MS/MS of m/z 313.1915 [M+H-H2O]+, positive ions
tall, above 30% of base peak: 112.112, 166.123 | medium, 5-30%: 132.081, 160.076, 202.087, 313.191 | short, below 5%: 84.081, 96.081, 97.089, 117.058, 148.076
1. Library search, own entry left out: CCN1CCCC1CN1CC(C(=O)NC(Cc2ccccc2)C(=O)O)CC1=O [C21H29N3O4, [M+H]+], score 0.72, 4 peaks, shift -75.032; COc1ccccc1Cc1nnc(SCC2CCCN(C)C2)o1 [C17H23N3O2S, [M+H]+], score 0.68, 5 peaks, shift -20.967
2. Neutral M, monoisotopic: 330.1943
3. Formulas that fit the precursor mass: C19H26N2O3 (+1.3 ppm), C9H24F2N8O3 (+2.6 ppm), C16H30ClF3O (+3.2 ppm), C17H31O4P (-3.7 ppm), C16H30N2O3S (-8.9 ppm); 25 CHNOPSFCl formulas within 10 ppm
4. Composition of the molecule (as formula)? C19H26N2O3
5. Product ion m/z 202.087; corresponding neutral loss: C7H13N
6. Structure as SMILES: CC(C)(O)C1CCCN1C(=O)CCN1C(=O)CCc2ccccc21
7. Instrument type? Bruker timsTOF Pro 2
8. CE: 20/40/60 eV combined
9. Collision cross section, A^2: 171.6
